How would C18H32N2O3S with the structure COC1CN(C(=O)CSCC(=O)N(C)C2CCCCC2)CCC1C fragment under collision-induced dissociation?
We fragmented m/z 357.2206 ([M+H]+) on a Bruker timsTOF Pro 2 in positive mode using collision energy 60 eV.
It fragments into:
mz 83.086 intensity 6 C6H11+;
mz 96.082 intensity 30 C6H10N+;
mz 98.097 intensity 24 C6H12N+;
mz 99.081 intensity 36 C6H11O+;
mz 110.097 intensity 8 C7H12N+;
mz 112.113 intensity 6 C7H14N+;
mz 118.033 intensity 19 C4H8NOS+;
mz 128.108 intensity 22 C7H14NO+;
mz 142.069 intensity 6 C7H12NS+;
mz 142.123 intensity 100 C8H16NO+;
mz 216.106 intensity 7 C10H18NO2S+
